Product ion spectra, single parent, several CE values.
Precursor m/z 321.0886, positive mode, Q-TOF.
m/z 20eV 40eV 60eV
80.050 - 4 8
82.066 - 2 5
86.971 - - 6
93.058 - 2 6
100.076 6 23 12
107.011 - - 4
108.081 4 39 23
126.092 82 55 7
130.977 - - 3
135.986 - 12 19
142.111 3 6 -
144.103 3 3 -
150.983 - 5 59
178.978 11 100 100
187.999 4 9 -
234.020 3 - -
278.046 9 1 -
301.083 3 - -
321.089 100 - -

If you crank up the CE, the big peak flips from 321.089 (C13H16F3N2O2S+) to 178.978 (C6H2F3OS+).
What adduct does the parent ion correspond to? [M+H]+
Formula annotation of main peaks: 178.978 C6H2F3OS+, 150.983 C5H2F3S+, 126.092 C7H12NO+, 100.076 C5H10NO+
Assigned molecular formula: C13H15F3N2O2S
Predicted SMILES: FC(F)(F)c1cscc1C(=O)N1CC(N2CCC(O)C2)C1
Q: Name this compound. 1-{1-[4-(trifluoromethyl)thiophene-3-carbonyl]azetidin-3-yl}pyrrolidin-3-ol
